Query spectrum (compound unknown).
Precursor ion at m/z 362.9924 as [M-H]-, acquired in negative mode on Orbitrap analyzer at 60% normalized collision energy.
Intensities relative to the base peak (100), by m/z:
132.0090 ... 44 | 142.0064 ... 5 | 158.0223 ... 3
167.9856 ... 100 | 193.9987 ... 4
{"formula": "C14H9Cl2F3N2O2", "smiles": "O=C(Nc1cc(Cl)ccc1O)Nc1cc(C(F)(F)F)ccc1Cl"}
